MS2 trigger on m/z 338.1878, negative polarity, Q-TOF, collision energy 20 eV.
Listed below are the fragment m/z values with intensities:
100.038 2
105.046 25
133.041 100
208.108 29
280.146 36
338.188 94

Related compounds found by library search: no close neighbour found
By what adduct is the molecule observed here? [M-H]-
Composition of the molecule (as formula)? C20H25N3O2
Annotated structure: O=C(NCc1ccncc1)N(CCCO)C1CCCc2ccccc21
Name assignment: 3-(3-hydroxypropyl)-1-[(pyridin-4-yl)methyl]-3-(1,2,3,4-tetrahydronaphthalen-1-yl)urea
